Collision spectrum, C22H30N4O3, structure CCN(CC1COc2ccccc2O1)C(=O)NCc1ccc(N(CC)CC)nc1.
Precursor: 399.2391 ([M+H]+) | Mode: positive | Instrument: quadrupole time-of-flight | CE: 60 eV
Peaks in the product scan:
small peaks, below 5%:
122.0842 [C7H10N2+], 133.0400 [C7H5N2O+], 134.0474 [C7H6N2O+], 163.1237 [C10H15N2+]
mid-size peaks, 5-30%:
107.0606 [C6H7N2+], 108.0682 [C6H8N2+], 135.0921 [C8H11N2+], 149.0595 [C9H9O2+], 162.0668, 176.0823 [C9H10N3O+], 204.1139 [C11H14N3O+]
big peaks, above 30% of base peak:
150.0667, 178.0981 [C9H12N3O+], 206.1293 [C11H16N3O+]
